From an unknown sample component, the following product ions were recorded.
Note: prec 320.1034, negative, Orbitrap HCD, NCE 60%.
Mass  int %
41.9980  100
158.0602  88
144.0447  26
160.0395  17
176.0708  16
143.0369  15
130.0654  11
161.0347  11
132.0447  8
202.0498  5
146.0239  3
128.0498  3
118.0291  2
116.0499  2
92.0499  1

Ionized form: [M-H]-. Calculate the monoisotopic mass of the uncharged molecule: 321.1113. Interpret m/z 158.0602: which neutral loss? C8H6N2O2. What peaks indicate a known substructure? 41.9980 = cyanate. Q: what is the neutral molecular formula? C18H15N3O3. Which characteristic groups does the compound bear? amide; benzene ring; pyridine. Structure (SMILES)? Cn1c(=O)cc(C(=O)Nc2ccc(C(N)=O)cc2)c2ccccc21. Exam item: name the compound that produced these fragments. N-(4-carbamoylphenyl)-1-methyl-2-oxo-1,2-dihydroquinoline-4-carboxamide.
